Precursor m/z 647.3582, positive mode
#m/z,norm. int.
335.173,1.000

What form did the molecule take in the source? [2M+Na]+. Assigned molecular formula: C19H24N2O2. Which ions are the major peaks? 335.173 C19H24N2NaO2+. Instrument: Bruker timsTOF Pro 2. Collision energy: 20 eV. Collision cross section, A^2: 269.5.
